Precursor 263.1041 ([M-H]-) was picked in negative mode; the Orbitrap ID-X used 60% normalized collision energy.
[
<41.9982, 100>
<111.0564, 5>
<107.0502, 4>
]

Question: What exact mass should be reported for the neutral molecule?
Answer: 264.1110
Question: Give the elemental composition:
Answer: C13H16N2O4
Question: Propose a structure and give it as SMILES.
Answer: O=C(O)C1CN(C(=O)OCc2ccccc2)CCN1
